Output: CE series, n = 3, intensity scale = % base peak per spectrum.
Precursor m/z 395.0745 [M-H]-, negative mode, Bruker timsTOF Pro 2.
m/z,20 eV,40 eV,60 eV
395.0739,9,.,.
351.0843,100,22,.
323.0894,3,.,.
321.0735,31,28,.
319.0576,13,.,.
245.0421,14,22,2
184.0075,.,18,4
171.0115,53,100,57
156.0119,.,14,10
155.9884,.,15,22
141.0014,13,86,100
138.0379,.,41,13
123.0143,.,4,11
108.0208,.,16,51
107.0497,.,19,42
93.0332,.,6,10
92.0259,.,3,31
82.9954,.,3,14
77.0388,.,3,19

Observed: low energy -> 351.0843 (C16H19N2O3S2-) base peak; high energy -> 141.0014 (C6H5O2S-) base peak.
fragments	351.0843 C16H19N2O3S2-; 321.0735 C15H17N2O2S2-; 319.0576 C15H15N2O2S2-; 245.0421 C9H13N2O2S2-; 184.0075 C7H6NO3S-; 171.0115 C7H7O3S-; 156.0119 C6H6NO2S-; 155.9884 C6H4O3S-
formula	C17H20N2O5S2
smiles	COc1ccc(S(=O)(=O)N2CCN(Cc3csc(C(=O)O)c3)CC2)cc1
